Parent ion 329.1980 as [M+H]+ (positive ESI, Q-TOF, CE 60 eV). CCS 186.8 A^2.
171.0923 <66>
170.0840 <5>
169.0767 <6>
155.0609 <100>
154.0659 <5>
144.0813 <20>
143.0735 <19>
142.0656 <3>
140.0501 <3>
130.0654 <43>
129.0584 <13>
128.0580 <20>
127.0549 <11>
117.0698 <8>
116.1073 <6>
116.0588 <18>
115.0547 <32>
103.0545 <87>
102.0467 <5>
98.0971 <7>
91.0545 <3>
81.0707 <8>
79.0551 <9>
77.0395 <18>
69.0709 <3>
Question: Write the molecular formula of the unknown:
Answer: C18H24N4O2
Question: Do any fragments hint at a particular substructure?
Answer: 77.0395 = phenyl
Question: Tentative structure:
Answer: CC1CN(C(=O)NCc2cccc(-c3cnn(C)c3)c2)CC1CO
